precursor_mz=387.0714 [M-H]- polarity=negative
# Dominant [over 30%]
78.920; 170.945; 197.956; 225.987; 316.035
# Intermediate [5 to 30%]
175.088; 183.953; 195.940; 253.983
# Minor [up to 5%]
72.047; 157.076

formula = C19H21BrN2O2
fragments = 316.035 C16H15BrNO-, 197.956 C7H5BrNO-, 78.920 Br-
rdbe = 10
groups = amide; primary amine; benzene ring; aryl bromide
smiles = CC(C(=O)NC1CCOc2ccc(Br)cc21)C(N)c1ccccc1
instrument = Bruker timsTOF Pro 2
collision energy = 40 eV
ccs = 184.4
